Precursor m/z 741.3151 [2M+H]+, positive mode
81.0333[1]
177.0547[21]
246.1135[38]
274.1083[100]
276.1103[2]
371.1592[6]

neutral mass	370.1529
formula	C20H22N2O5
precursor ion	C40H45N4O10+
fragments	371.1592 C20H23N2O5+; 274.1083 C15H16NO4+; 246.1135 C14H16NO3+; 177.0547 C10H9O3+
smiles	O=C(NCc1ccco1)C1CCCN1C(=O)c1ccc2c(c1)OCCCO2
instrument	Bruker timsTOF Pro 2
collision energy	40 eV
ccs	267.0
